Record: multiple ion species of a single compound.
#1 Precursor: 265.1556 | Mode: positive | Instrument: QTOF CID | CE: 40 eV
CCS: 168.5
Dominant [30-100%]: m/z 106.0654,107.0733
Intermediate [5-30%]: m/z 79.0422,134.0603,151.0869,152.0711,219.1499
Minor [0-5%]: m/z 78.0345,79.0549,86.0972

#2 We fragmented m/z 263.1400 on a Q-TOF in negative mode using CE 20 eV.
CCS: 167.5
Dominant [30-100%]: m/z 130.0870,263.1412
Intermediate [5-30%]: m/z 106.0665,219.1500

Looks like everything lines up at 264.1483 from 265.1556 as [M+H]+, 264.1473 from 263.1400 as [M-H]- neutral.
What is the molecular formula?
C14H20N2O3
Give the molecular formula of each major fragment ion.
from the [M-H]- precursor, 219.1500 C13H19N2O-, 130.0870 C6H12NO2-, 106.0665 C7H8N-
Which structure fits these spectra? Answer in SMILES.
CCC(C)C(NC(=O)C(C)c1cccnc1)C(=O)O
